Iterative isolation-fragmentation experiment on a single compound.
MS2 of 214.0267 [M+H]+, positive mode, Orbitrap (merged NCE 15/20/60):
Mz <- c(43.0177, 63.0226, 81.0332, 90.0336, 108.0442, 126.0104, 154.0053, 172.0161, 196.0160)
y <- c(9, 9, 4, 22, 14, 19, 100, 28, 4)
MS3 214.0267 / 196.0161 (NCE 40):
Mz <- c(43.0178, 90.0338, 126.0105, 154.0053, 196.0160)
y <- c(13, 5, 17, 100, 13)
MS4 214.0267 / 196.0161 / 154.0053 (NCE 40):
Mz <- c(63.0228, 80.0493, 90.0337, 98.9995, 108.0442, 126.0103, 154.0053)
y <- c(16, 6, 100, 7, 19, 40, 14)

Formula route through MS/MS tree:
C9H9ClNO3+, minus H2O gives C9H7ClNO2+, minus C2H2O gives C7H5ClNO+
1. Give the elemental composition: C9H8ClNO3
2. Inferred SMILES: CC(=O)Nc1c(Cl)cccc1C(=O)O
3. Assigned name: 2-(acetylamino)-3-chlorobenzoic acid
